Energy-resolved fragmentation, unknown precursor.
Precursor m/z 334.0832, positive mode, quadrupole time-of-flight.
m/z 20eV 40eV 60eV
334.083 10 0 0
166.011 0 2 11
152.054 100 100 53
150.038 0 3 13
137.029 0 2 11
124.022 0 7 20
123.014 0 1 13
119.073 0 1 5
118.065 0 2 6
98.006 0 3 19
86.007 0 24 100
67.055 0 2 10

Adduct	[M+H]+
Fragments	166.011 C8H2F2NO+, 137.029 C7H7NS+, 98.006 C4H4NS+, 67.055 C5H7+
Formula	C16H13F2N3OS
Smiles	c1(C#N)cc(F)c(C(=O)NC2(c3nccs3)CCCC2)c(F)c1
